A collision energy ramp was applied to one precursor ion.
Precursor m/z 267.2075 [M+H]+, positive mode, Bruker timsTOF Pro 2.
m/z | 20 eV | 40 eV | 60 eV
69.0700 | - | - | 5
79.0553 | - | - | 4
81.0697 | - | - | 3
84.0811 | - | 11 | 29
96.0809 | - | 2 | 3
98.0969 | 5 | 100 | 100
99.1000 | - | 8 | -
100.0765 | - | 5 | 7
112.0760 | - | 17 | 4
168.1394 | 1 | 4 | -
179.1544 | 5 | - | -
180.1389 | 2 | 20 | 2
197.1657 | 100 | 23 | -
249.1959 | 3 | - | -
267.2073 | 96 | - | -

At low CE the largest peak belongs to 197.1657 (C11H21N2O+); by high CE, 98.0969 (C6H12N+) is largest.
FORMULA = C15H26N2O2
SMILES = CC(C)C(=O)N1CCC(CN2CCCCC2=O)CC1
NAME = 1-{[1-(2-methylpropanoyl)piperidin-4-yl]methyl}piperidin-2-one
